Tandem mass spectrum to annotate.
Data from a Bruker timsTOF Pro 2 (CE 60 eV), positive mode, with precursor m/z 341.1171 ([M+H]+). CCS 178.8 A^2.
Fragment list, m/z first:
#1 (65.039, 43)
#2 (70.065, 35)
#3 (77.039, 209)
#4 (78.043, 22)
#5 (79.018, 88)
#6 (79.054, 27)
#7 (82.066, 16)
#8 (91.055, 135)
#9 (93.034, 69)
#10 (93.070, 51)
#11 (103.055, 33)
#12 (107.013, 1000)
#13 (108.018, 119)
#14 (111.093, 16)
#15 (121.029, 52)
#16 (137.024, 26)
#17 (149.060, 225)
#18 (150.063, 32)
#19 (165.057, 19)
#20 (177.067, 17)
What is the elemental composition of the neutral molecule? C15H20N2O5S
Structure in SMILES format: CC1(C)C(=O)NCCN1S(=O)(=O)c1ccc2c(c1)OCCCO2
Identify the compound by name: 4-(3,4-dihydro-2H-1,5-benzodioxepine-7-sulfonyl)-3,3-dimethylpiperazin-2-one
